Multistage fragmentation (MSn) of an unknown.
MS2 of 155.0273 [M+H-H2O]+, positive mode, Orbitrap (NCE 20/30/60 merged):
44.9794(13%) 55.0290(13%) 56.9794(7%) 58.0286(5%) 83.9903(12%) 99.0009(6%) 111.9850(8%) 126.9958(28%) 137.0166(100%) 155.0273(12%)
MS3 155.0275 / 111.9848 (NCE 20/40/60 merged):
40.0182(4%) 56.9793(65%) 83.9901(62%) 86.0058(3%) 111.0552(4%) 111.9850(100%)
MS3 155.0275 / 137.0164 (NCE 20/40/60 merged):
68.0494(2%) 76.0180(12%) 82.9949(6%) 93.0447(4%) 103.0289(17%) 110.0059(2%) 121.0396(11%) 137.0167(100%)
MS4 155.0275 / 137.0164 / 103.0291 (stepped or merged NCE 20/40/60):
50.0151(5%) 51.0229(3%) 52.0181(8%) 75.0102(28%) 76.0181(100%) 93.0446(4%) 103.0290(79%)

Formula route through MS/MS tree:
C6H7N2OS+, minus C2H5N gives C4H2NOS+
C6H7N2OS+, minus H2O gives C6H5N2S+, minus H2S gives C6H3N2+
Formula	C6H8N2O2S
Smiles	CCNc1scnc1C(=O)O
Name	5-(ethylamino)-1,3-thiazole-4-carboxylic acid
